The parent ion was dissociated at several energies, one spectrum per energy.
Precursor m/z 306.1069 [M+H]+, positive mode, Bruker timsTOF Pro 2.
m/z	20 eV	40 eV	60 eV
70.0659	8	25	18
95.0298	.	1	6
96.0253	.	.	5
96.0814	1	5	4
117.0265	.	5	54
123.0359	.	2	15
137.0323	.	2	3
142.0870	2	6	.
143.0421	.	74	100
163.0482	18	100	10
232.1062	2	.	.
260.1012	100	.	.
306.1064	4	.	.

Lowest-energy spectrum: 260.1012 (C11H13F3N3O+) on top. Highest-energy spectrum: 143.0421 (C6H5F2N2+) on top.
FRAGMENTS	260.1012 C11H13F3N3O+, 163.0482 C6H6F3N2+, 143.0421 C6H5F2N2+, 70.0659 C4H8N+
FORMULA	C12H14F3N3O3
SMILES	CC(C(=O)N1CCCC1C(=O)O)n1ccc(C(F)(F)F)n1
